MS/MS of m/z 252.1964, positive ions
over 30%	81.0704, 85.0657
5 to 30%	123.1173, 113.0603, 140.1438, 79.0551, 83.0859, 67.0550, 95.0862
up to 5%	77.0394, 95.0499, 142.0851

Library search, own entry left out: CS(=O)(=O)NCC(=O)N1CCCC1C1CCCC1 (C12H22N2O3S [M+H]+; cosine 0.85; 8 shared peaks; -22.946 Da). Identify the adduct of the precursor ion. [M+H]+. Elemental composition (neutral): C15H25NO2. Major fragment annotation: 123.1173 C9H15+; 85.0657 C5H9O+; 81.0704 C6H9+. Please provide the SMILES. O=C(NC1CC1C1CCCCC1)C1CCCOC1. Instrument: Bruker timsTOF Pro 2. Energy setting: 40 eV. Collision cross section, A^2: 163.5.
